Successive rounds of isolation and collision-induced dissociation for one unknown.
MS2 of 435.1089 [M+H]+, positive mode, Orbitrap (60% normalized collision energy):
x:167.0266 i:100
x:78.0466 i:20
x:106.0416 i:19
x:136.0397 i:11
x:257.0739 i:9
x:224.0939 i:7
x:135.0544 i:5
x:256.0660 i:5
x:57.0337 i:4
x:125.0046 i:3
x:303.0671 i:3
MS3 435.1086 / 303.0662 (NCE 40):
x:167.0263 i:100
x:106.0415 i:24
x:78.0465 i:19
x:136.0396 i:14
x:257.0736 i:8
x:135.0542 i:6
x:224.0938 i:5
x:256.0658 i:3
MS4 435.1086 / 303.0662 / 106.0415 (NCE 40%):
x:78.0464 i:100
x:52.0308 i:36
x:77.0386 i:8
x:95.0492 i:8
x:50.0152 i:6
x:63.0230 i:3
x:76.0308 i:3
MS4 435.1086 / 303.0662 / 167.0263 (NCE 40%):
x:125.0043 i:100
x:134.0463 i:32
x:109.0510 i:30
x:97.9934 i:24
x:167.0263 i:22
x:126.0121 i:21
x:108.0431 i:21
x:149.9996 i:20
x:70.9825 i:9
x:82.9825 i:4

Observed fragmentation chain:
C17H19N6O6S+, minus C5H8O4 gives C12H11N6O2S+, minus C5H5N6OS gives C7H6O+
formula: C17H18N6O6S
name: NBTGR
smiles: Nc1nc(SCc2ccc([N+](=O)[O-])cc2)c2ncn(C3OC(CO)C(O)C3O)c2n1
